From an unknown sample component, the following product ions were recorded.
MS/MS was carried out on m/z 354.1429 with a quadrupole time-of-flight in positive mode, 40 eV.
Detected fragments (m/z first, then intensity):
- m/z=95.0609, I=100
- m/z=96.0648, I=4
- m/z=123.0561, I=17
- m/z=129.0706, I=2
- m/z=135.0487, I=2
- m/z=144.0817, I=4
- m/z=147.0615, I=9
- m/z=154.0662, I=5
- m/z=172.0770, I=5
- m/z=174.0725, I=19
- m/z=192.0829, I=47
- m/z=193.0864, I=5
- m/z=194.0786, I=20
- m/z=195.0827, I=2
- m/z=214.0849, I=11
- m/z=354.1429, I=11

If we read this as [M+H]+, the neutral should be 354.1429 - 1.0073 = 353.1356 Da.
How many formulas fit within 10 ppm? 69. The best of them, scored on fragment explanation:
C12H16FN9O3 -1.1 ppm, 98%
C17H18F3N3O2 +1.5 ppm, 98%
C14H19F4N3O3 -1.8 ppm, 98%
C15H15N9O2 +2.1 ppm, 98%
C13H20N7O3P -2.6 ppm, 98%
Fragment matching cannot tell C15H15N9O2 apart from C17H18F3N3O2; the correct formula is C17H18F3N3O2 (+1.5 ppm, RDBE 9).
Formulas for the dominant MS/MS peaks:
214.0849 C11H11F3N+, loss of C6H8N2O2
95.0609 C5H7N2+, loss of C12H12F3NO2
Spectrum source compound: Cn1cc(CC(=O)N2CC(O)CC2c2ccccc2C(F)(F)F)cn1, C17H18F3N3O2.
This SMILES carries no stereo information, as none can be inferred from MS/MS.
